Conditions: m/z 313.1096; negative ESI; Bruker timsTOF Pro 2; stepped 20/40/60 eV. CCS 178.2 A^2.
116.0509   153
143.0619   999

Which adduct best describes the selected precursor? [M-H]-
What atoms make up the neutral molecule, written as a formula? C19H14N4O
Precursor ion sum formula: C19H13N4O-
What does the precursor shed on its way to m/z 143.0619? C10H6N2O
SMILES: O=C(Nc1cnc2ccccc2c1)Nc1cnc2ccccc2c1
Known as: 1,3-bis(quinolin-3-yl)urea
